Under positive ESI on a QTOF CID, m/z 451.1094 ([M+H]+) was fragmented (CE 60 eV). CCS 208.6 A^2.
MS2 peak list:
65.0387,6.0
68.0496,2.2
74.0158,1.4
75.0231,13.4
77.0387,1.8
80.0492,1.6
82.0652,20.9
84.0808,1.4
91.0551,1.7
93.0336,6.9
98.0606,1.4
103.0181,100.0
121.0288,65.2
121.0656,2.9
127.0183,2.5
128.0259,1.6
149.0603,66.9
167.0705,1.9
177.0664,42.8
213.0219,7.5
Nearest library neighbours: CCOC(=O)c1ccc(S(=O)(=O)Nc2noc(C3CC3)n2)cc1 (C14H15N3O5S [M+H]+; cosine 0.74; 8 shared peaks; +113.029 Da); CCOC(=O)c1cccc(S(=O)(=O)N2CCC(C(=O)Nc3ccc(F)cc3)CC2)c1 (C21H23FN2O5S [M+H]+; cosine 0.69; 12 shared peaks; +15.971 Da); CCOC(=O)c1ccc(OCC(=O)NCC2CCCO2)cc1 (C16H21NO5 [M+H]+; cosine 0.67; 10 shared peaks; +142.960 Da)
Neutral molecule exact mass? 450.1016
Possible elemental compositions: C21H23ClN2O5S (+1.1 ppm), C18H22Cl2F2N4O3 (-3.5 ppm), C14H25ClF6N2OS2 (+4.5 ppm), C14H15ClF4N10O (-7.5 ppm), C21H23Cl2F3O3 (+10.0 ppm); 355 CHNOPSFCl formulas within 10 ppm
Which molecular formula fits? C21H23ClN2O5S
Major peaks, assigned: 149.0603 C9H9O2+, 121.0288 C7H5O2+, 103.0181 C7H3O+, 82.0652 C5H8N+, 75.0231 C6H3+
Which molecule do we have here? ethyl 4-({4-[(4-chlorophenyl)carbamoyl]piperidin-1-yl}sulfonyl)benzoate
Compound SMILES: CCOC(=O)c1ccc(S(=O)(=O)N2CCC(C(=O)Nc3ccc(Cl)cc3)CC2)cc1
